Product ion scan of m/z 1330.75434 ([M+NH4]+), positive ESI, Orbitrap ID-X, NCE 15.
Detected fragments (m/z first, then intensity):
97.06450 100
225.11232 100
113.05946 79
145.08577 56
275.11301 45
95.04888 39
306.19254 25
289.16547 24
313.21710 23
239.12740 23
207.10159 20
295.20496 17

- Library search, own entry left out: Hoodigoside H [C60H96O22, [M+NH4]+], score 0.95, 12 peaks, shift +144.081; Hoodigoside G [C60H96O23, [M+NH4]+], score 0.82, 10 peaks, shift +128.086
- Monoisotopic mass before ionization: 1312.7180
- Formula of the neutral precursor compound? C67H108O25
- Label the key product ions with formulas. 313.21710 C21H29O2+, 275.11301 C12H19O7+, 113.05946 C6H9O2+, 97.06450 C6H9O+, 95.04888 C6H7O+
- Which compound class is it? Steroids and steroid derivatives / Steroidal glycosides
- Does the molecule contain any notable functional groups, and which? ester; ketone; alcohol; methoxy; glycoside; steroid-type tetracycle
- Enter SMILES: CC=C(C)C(=O)OC1CC2C(CC=C3CC(OC4CC(OC)C(OC5CC(OC)C(OC6CC(OC)C(OC7CC(OC)C(OC8CC(OC)C(OC9OC(CO)C(O)C(O)C9O)C(C)O8)C(C)O7)C(C)O6)C(C)O5)C(C)O4)CCC32C)C2(O)CCC(C(C)=O)C12C
